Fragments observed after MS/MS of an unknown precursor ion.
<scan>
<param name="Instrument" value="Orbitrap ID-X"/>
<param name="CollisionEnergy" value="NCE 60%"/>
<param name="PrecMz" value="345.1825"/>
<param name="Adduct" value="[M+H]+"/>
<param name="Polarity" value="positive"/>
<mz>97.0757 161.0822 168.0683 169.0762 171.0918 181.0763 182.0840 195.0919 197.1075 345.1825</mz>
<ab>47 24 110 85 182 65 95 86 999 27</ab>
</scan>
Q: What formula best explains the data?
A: C20H20N6
Q: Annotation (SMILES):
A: n1c(C2CCN(c3nc4cccnc4n3C)CC2)ccc2cccnc12
